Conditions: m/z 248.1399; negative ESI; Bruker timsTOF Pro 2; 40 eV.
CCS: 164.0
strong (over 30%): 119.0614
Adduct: [M-H]-
Formula: C13H19N3O2
Fragments: 119.0614 C7H7N2-
Groups: amide; methoxy; pyrimidine
Smiles: CCC(COC)NC(=O)c1cnc(C2CC2)nc1
